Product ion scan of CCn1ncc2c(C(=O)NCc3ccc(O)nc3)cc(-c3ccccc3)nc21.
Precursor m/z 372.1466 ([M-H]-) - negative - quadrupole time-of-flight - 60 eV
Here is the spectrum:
<peaks>
(94.029,60) (C5H4NO-)
(116.026,51)
(164.050,33)
(180.068,48)
(193.064,100)
(194.072,75) (C12H8N3-)
(195.094,41)
(222.101,43)
</peaks>
CCS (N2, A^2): 200.4
